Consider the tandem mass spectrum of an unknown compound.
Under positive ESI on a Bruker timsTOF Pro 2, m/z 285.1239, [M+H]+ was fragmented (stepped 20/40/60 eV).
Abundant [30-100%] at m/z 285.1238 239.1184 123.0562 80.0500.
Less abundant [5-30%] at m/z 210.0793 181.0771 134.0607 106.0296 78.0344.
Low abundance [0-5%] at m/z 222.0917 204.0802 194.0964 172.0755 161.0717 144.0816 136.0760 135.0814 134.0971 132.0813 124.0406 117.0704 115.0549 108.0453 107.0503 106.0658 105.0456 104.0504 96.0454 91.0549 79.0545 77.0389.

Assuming [M+H]+, what neutral mass results? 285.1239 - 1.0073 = 284.1166 Da.
At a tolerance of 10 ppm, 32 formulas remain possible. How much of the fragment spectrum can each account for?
C16H16N2O3 +1.9 ppm, 99%
C13H17FN2O4 -2.2 ppm, 94%
C10H17N6O2P +5.5 ppm, 100%
C9H13FN8O2 +7.3 ppm, 99%
Equal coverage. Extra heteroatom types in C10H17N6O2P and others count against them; C16H16N2O3 stands (+1.9 ppm, RDBE 10).
Proposed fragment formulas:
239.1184 C15H15N2O+, loss of formic acid (or H2O + CO) (CH2O2)
123.0562 C6H7N2O+, loss of C10H10O2
106.0296 C6H4NO+, loss of C10H13NO2
80.0500 C5H6N+, loss of C11H11NO3
78.0344 C5H4N+, loss of C11H13NO3
Substructure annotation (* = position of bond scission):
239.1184 *C(CC)(NC(=O)c1cccnc1)c1ccccc1
123.0562 *NC(=O)c1cccnc1
106.0296 *C(=O)c1cccnc1
80.0500 *c1cccnc1
Assigned: 2-phenyl-2-[(pyridin-3-yl)formamido]butanoic acid / C16H16N2O3 / CCC(NC(=O)c1cccnc1)(C(=O)O)c1ccccc1
